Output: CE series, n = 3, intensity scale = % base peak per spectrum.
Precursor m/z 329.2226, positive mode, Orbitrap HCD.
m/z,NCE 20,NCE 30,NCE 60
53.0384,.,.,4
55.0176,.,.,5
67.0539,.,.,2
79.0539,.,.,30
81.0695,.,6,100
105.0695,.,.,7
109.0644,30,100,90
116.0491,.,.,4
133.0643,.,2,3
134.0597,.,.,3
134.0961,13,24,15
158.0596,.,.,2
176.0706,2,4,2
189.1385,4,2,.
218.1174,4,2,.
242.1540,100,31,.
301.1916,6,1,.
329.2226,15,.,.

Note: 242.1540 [C16H20NO+] is the top peak at low CE, replaced by 81.0695 [C6H9+] once the energy is high.
1. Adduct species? [M+H]+
2. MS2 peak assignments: 242.1540 C16H20NO+, 134.0961 C9H12N+, 109.0644 C7H9O+, 81.0695 C6H9+, 79.0539 C6H7+
3. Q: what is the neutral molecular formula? C20H28N2O2
4. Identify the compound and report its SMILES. Cc1cccc(C(CNC(=O)C2C3CCCC32)N2CCOCC2)c1
